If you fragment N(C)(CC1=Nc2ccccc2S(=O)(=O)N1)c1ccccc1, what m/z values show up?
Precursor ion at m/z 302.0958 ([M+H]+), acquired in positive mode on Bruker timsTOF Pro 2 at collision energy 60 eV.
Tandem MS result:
120.0816 100
77.0387 33
105.0580 26
104.0502 19
118.0663 13
103.0548 12
91.0549 9
106.0653 7
